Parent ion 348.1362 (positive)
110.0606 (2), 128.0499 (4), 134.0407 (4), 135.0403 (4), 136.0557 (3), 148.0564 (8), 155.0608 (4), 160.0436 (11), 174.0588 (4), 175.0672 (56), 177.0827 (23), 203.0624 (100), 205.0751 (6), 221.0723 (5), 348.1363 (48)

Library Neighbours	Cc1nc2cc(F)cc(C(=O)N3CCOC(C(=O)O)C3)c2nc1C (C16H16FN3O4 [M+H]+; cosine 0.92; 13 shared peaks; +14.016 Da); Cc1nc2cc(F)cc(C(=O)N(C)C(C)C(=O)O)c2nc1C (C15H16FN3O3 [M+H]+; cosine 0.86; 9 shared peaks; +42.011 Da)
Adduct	[M+H]+
Formula	C17H18FN3O4
Fragments	203.0624 C11H8FN2O+; 177.0827 C10H10FN2+; 175.0672 C10H8FN2+
Groups	carboxylic acid; amide; benzene ring; morpholine; aryl fluoride
Name	2-[4-(7-fluoro-2,3-dimethylquinoxaline-5-carbonyl)morpholin-2-yl]acetic acid
Smiles	Cc1nc2cc(F)cc(C(=O)N3CCOC(CC(=O)O)C3)c2nc1C
Instrument	Bruker timsTOF Pro 2
Collision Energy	stepped 20/40/60 eV
Ccs	176.2
